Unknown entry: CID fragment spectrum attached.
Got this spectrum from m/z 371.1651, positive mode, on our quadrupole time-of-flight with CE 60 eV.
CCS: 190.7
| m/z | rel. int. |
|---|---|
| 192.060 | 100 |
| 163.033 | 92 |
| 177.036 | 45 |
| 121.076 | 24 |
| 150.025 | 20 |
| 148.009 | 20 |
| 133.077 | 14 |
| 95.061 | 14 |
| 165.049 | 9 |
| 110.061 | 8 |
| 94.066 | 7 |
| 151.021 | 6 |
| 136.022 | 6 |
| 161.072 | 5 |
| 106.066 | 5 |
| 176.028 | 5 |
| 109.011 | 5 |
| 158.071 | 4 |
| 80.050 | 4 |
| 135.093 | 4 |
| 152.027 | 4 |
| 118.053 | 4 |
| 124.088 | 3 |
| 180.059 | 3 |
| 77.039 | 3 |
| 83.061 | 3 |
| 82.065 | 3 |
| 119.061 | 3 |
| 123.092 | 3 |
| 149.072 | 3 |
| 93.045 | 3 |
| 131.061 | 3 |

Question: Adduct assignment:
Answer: [M+H]+
Question: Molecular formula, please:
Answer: C18H22N6OS
Question: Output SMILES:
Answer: CCc1cc2c(NCC3CC(=O)N(C)C3c3cnn(C)c3)ncnc2s1
